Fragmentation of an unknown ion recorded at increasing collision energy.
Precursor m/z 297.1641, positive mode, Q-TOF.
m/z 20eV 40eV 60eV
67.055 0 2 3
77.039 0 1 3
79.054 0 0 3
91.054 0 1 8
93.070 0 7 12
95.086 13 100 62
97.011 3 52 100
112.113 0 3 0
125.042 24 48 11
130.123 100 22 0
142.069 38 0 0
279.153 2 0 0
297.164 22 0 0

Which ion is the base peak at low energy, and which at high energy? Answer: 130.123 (C7H16NO+) and 97.011 (C5H5S+), respectively.
What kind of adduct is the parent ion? [M+H]+. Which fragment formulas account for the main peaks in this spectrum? 142.069 C7H12NS+; 130.123 C7H16NO+; 125.042 C7H9S+; 97.011 C5H5S+; 95.086 C7H11+; 93.070 C7H9+. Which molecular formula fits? C15H24N2O2S. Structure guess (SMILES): CC(CNC(=O)NC1CCCCC1CO)c1ccsc1.
